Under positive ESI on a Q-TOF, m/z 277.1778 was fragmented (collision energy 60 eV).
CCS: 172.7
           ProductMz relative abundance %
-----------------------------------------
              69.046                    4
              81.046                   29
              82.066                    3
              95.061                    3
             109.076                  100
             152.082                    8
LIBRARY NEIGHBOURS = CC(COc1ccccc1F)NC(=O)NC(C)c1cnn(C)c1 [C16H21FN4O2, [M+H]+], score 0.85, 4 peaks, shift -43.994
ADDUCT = [M+H]+
NEUTRAL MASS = 276.1699
CANDIDATE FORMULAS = C13H20N6O (+2.4 ppm), C15H26F2S (-6.5 ppm), C10H24N6OS (-9.8 ppm); 13 CHNOPSFCl formulas within 10 ppm
FORMULA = C13H20N6O
RDBE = 7
GROUPS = amide, imidazole
SMILES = CC(C)(C)n1cnc(C(=O)NCCCc2ncc[nH]2)n1
NAME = 1-tert-butyl-N-[3-(1H-imidazol-2-yl)propyl]-1H-1,2,4-triazole-3-carboxamide
